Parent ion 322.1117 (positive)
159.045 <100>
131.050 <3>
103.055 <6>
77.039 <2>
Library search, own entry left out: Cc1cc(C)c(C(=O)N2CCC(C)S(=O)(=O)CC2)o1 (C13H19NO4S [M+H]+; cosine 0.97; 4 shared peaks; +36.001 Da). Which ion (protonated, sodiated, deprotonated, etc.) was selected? [M+H]+. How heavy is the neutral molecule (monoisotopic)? 321.1035. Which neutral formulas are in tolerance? C8H21ClFN5O3S (+2.0 ppm), C16H19NO4S (+2.9 ppm), C14H16FN5OS (-4.8 ppm), C9H19F3N3O4P (-6.6 ppm), C16H20ClN3S (-6.9 ppm); 52 CHNOPSFCl formulas within 10 ppm. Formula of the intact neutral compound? C16H19NO4S. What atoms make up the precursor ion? C16H20NO4S+. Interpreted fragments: 159.045 C10H7O2+, 131.050 C9H7O+, 103.055 C8H7+. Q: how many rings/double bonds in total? 8. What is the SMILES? Cc1oc2ccccc2c1C(=O)N(CCS(C)(=O)=O)C1CC1. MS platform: Bruker timsTOF Pro 2. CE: 40 eV. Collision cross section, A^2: 168.1.
